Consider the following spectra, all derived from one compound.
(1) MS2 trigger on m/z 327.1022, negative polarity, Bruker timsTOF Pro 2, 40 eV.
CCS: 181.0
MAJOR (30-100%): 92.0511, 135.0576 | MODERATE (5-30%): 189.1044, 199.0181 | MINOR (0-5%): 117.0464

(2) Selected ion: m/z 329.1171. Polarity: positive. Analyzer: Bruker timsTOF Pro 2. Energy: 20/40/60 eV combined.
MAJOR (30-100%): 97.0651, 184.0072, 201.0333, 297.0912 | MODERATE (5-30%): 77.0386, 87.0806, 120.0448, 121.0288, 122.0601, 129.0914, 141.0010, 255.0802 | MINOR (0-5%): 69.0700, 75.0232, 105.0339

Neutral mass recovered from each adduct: 328.1095 from 327.1022 as [M-H]-, 328.1098 from 329.1171 as [M+H]+.
1. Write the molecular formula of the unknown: C14H20N2O5S
2. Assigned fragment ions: from the [M-H]- precursor, 199.0181 C7H7N2O3S-; 92.0511 C6H6N-
3. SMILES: CCC(C)(CC(=O)OC)NC(=O)c1ccc(S(N)(=O)=O)cc1
